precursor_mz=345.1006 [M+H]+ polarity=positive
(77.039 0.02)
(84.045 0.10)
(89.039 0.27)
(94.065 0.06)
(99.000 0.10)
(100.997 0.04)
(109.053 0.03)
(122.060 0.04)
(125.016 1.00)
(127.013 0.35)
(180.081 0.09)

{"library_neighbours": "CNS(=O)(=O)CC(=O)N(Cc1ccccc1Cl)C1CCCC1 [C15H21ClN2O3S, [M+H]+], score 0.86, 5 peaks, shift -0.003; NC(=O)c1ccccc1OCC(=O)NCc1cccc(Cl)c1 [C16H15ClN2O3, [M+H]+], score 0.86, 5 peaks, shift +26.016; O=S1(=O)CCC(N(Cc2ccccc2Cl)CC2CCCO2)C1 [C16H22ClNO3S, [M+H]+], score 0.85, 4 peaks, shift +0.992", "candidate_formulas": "C10H19Cl2FN6O2 (+0.8 ppm), C18H17ClN2O3 (+1.6 ppm), C12H18F2O9 (+4.2 ppm), C18H17ClF4 (-6.3 ppm), C10H22FN4O2PS2 (+8.0 ppm); 92 CHNOPSFCl formulas within 10 ppm", "formula": "C18H17ClN2O3", "diagnostic_ions": "125.016 = chlorobenzyl, 77.039 = phenyl", "smiles": "O=C1CCC(C(=O)Nc2ccccc2OCc2cccc(Cl)c2)N1", "instrument": "Bruker timsTOF Pro 2", "collision_energy": "60 eV", "ccs": "171.7"}
